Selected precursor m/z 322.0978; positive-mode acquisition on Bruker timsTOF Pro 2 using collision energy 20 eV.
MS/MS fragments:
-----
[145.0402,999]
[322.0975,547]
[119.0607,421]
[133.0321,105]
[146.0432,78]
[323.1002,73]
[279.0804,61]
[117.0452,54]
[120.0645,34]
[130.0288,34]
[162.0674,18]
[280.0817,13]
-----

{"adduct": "[M+H]+", "formula": "C13H15N5O3S", "groups": "amide; benzene ring", "smiles": "CC1(NC(=O)c2cccc(-n3cnnn3)c2)CCS(=O)(=O)C1"}
